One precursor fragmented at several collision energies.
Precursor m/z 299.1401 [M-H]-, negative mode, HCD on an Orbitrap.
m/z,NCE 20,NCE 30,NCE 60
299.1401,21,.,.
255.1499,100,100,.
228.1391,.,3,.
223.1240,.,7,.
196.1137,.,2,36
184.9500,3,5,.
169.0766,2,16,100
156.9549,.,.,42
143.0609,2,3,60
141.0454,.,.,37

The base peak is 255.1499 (C16H19N2O-) when the collision energy is low and 169.0766 (C11H9N2-) when it is high.
1. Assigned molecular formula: C17H20N2O3
2. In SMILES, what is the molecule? COC1CCC(C(=O)O)(n2cc(-c3ccccc3)cn2)CC1
